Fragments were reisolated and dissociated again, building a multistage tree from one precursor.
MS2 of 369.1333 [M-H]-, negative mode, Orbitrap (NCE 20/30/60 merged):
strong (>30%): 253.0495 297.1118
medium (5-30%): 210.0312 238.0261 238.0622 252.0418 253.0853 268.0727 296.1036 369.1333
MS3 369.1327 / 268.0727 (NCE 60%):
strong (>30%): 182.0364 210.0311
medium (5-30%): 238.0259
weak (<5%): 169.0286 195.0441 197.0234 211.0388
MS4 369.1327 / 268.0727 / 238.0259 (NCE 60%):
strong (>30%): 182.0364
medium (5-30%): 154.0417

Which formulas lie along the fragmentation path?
C21H21O6-, minus C5H9O2 gives C16H12O4-, minus C2H6 gives C14H6O4-
1. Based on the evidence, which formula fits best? C21H22O6
2. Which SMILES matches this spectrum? CCOc1cc2c(C(=O)O)cc3ccc(OC)c(OCC)c3c2cc1OC
